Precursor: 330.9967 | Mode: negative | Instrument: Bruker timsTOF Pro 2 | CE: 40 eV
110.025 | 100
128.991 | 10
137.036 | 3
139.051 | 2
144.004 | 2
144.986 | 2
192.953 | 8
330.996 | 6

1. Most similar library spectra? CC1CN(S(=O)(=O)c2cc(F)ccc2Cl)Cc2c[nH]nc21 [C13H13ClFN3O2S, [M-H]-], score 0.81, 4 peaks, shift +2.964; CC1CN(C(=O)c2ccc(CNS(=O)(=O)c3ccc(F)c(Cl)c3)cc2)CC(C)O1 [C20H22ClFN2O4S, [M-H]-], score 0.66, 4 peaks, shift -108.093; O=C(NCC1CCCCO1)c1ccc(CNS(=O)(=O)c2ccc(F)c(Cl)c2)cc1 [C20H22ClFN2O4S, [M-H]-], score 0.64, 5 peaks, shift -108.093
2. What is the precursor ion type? [M-H]-
3. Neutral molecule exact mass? 332.0034
4. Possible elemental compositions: C14H14Cl2O3S (-0.3 ppm), C8H13Cl2F3O6 (-0.5 ppm), C12H10ClFN2O4S (+1.8 ppm); 118 CHNOPSFCl formulas within 10 ppm
5. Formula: C12H10ClFN2O4S
6. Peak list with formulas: 192.953 C6H3ClFO2S-; 128.991 C6H3ClF-
7. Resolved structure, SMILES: O=C1NC(=O)C2CN(S(=O)(=O)c3cc(F)cc(Cl)c3)CC12
